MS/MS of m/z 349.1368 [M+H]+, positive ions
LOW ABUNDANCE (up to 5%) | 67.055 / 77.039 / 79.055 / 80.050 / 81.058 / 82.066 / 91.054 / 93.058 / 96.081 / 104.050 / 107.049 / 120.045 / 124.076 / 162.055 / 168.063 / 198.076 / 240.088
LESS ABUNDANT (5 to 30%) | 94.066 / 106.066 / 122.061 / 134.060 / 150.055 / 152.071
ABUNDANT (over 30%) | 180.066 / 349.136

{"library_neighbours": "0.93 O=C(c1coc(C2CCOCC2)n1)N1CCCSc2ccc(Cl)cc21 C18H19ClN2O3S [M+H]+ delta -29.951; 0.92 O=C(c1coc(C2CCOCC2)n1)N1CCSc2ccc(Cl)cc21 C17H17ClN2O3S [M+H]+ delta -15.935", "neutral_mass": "348.1285", "candidate_formulas": "C18H18F2N2O3 (+2.8 ppm), C11H24O12 (+7.9 ppm), C10H26Cl2N6OS (+8.4 ppm); 84 CHNOPSFCl formulas within 10 ppm", "formula": "C18H18F2N2O3", "diagnostic_ions": "77.039 = phenyl", "smiles": "O=C(c1coc(C2CCOCC2)n1)N1CCc2c(F)cc(F)cc2C1", "instrument": "Bruker timsTOF Pro 2", "collision_energy": "stepped 20/40/60 eV", "ccs": "184.4"}
